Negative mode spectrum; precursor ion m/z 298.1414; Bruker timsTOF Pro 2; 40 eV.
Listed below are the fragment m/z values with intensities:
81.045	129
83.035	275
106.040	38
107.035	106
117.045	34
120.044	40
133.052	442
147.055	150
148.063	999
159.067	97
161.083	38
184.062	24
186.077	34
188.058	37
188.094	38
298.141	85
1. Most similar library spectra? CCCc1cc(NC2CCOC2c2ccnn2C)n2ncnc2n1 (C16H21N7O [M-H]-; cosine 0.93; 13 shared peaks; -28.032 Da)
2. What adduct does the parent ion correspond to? [M-H]-
3. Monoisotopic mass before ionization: 299.1495
4. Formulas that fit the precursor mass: C10H22FN3O6 (-2.0 ppm), C14H17N7O (-2.6 ppm), C16H26ClNS (+4.1 ppm), C10H25N3O5S (-9.4 ppm); 23 CHNOPSFCl formulas within 10 ppm
5. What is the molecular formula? C14H17N7O
6. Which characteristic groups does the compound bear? pyrazole; pyrimidine
7. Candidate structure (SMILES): n12ncnc1nc(C)cc2NC1CCOC1c1ccnn1C
